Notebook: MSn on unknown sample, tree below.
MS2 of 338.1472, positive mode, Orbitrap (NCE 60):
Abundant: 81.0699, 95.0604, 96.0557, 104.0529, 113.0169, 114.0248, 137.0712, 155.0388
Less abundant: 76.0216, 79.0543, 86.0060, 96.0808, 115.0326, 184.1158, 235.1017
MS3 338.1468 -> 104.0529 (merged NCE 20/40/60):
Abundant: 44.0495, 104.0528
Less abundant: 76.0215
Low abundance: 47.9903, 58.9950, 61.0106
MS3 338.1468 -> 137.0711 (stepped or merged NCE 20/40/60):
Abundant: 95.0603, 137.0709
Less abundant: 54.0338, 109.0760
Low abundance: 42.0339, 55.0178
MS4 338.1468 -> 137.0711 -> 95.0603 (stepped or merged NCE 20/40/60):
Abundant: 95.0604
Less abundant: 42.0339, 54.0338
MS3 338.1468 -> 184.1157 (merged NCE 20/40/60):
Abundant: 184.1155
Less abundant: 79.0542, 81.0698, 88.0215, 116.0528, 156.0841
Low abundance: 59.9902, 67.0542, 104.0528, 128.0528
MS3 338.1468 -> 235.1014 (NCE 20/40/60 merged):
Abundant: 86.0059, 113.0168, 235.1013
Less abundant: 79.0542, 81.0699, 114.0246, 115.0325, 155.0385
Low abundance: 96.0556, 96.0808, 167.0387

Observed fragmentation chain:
C15H24N5S2+ -(C11H14N4S)-> C4H10NS+
C15H24N5S2+ -(C5H6N4S)-> C10H18NS+
C15H24N5S2+ -(C4H9NS)-> C11H15N4S+
1. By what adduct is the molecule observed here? [M+H]+
2. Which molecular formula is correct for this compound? C15H23N5S2
3. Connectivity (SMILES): c1(NCC2(N3CCSCC3)CCCC2)nn2cc(C)nc2s1
